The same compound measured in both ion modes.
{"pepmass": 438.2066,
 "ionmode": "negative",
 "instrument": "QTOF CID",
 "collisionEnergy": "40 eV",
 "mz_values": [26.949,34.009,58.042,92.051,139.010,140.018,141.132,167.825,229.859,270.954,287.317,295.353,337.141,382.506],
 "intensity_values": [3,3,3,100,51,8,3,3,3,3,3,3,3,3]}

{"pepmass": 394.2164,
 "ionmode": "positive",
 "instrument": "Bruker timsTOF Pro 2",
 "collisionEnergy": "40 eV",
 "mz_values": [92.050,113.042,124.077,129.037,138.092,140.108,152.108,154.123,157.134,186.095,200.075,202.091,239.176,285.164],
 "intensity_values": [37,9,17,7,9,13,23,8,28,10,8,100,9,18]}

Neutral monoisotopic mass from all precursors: 393.2084 from 438.2066 as [M+HCOO]-; 393.2091 from 394.2164 as [M+H]+.
1. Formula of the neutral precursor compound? C20H31N3O3S
2. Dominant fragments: from the [M+HCOO]- precursor, 140.018 C6H6NOS-, 139.010 C6H5NOS-, 92.051 C6H6N-
3. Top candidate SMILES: CC(C)CNC(=O)CN1CCOC2(CCS(=O)(=Nc3ccccc3)CC2)C1
4. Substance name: N-(2-methylpropyl)-2-[9-oxo-9-(phenylimino)-1-oxa-9lambda6-thia-4-azaspiro[5.5]undecan-4-yl]acetamide
